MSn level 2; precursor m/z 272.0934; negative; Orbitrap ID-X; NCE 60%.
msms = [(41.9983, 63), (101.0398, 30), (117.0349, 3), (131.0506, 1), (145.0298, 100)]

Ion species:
[M-H]-
Possible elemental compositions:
C8H15N7O2S (-0.4 ppm), C9H21Cl2N3O2 (-1.5 ppm), C15H15NO4 (+2.1 ppm), C16H11N5 (-2.8 ppm); 11 CHNOPSFCl formulas within 5 ppm
Predicted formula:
C15H15NO4
Which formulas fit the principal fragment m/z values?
145.0298 C9H5O2-; 117.0349 C8H5O-; 101.0398 C8H5-; 41.9983 CNO-
Key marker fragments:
41.9983 = cyanate
Enter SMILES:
O=C(NCC1(O)CCC1)c1cc(=O)c2ccccc2o1
